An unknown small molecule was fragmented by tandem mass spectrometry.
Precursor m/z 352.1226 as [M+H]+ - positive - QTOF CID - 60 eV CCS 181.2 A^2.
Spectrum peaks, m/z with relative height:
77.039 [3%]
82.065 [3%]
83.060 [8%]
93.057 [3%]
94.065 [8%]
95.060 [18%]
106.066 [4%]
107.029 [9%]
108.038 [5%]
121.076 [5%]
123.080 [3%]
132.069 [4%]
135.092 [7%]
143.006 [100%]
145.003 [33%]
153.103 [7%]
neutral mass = 351.1150
precursor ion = C17H20ClFN3O2+
fragments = 143.006 C7H5ClF+; 107.029 C7H4F+; 95.060 C5H7N2+
formula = C17H19ClFN3O2
rdbe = 9
groups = amide, alcohol, benzene ring, pyrrolidine, pyrazole, aryl fluoride, aryl chloride
smiles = Cn1cc(C2CN(C(=O)Cc3ccc(F)cc3Cl)CC2CO)cn1
